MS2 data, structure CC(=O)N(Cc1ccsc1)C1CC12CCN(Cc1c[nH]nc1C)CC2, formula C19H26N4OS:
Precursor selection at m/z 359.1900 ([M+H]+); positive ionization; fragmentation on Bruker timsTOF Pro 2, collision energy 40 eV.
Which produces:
# High, above 30% of base peak
95.0606 [C5H7N2+], 97.0109 [C5H5S+], 265.1373 [C14H21N2OS+]
# Mid, 5-30%
108.0810 [C7H10N+], 110.0968 [C7H12N+], 126.0374 [C6H8NS+], 168.0484 [C8H10NOS+], 236.1116 [C13H18NOS+]
# Low, below 5%
167.1181 [C9H15N2O+], 206.1005 [C12H16NS+], 223.1264 [C12H19N2S+], 267.1343
CCS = 186.2
